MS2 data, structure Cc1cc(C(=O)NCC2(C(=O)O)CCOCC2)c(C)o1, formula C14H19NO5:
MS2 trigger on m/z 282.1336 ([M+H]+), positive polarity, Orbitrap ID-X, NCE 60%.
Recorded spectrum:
[43.018 (18)(C2H3O+) 53.038 (14)(C4H5+) 67.054 (3)(C5H7+) 81.033 (24)(C5H5O+) 95.049 (3)(C6H7O+) 123.044 (100)(C7H7O2+)]
